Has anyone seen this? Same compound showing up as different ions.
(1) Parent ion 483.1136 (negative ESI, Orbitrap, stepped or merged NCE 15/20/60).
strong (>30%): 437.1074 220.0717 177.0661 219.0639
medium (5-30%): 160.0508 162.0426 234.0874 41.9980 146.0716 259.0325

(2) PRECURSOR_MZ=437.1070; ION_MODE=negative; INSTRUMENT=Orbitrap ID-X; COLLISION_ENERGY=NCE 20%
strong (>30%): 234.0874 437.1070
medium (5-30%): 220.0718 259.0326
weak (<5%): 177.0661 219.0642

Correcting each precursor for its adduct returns 438.1154 from 483.1136 as [M+HCOO]-; 438.1143 from 437.1070 as [M-H]-.
What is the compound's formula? C19H17F3N4O5. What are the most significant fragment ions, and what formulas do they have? from the [M+HCOO]- precursor, 437.1074 C19H16F3N4O5-, 234.0874 C11H12N3O3-, 220.0717 C10H10N3O3-, 41.9980 CNO-. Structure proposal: COc1c(C)cnc2c1c(=O)n(CC(=O)Nc1ccc(OC(F)(F)F)cc1)c(=O)n2C.
